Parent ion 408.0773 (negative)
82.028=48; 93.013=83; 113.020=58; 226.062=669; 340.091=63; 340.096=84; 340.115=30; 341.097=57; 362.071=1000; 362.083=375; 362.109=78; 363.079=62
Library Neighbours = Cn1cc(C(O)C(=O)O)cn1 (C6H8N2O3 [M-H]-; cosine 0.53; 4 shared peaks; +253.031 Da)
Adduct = [M+HCOO]-
Neutral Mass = 363.0808
Formula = C17H18ClN3O2S
Neutral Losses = CH2O2 (formic acid from the adduct) to 362.071
Groups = amide, lactam, benzene ring, thiazole, aryl chloride
Name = N-[2-(4-chlorophenyl)ethyl]-2-[2-(2-oxopyrrolidin-1-yl)-1,3-thiazol-4-yl]acetamide
Smiles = O=C(Cc1csc(N2CCCC2=O)n1)NCCc1ccc(Cl)cc1
Instrument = Bruker timsTOF Pro 2
Collision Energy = 20/40/60 eV combined
Ccs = 186.8
